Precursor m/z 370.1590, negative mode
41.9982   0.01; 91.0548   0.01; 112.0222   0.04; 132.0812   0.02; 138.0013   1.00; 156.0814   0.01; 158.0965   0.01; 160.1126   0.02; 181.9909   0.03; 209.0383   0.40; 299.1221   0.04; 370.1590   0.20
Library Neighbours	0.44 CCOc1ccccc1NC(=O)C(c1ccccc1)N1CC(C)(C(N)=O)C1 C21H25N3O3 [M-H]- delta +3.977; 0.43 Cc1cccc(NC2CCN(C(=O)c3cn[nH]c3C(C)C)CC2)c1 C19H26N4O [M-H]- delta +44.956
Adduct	[M-H]-
Formula	C20H25N3O2S
Fragments	299.1221 C17H19N2OS-; 209.0383 C9H9N2O2S-; 138.0013 C6H4NOS-; 112.0222 C5H6NS-
Smiles	CCNC(=O)c1cc(NC(=O)N2CCCC2c2cccc(C)c2)c(C)s1
Instrument	Orbitrap ID-X
Collision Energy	NCE 30%
